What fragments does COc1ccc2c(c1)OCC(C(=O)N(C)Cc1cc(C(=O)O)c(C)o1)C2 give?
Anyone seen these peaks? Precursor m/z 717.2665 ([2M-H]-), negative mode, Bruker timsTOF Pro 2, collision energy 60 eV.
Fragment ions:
| m/z | rel. int. | ion |
|---|---|---|
| 121.0676 | 18 | C8H9O- |
| 124.0778 | 48 | C7H10NO- |
| 126.0583 | 27 | C6H8NO2- |
| 163.0764 | 16 |  |
| 174.0333 | 28 |  |
| 178.0874 | 13 |  |
| 189.0564 | 15 |  |
| 232.0973 | 100 |  |
| 248.0940 | 14 |  |
| 258.1107 | 17 |  |
| 260.0906 | 27 |  |
| 296.1244 | 17 |  |
| 314.1413 | 21 | C18H20NO4- |
Ion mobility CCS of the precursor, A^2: 267.3
